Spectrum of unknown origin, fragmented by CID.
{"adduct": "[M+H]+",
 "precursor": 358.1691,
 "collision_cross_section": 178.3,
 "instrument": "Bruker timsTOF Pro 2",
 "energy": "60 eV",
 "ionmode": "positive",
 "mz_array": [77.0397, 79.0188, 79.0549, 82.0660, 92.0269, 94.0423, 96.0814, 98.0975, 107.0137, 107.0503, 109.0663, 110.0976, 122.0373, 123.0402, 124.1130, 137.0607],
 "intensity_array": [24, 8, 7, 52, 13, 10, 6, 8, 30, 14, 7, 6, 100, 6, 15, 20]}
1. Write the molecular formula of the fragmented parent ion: C17H28NO5S+
2. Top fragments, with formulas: 122.0373 C7H6O2+; 82.0660 C5H8N+; 77.0397 C6H5+
3. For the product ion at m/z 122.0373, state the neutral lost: C10H22NO3S
4. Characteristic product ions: 77.0397 = phenyl
5. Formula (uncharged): C17H27NO5S
6. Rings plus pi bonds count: 5
7. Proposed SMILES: COCCC1CCCCN(S(=O)(=O)c2cc(OC)cc(OC)c2)C1
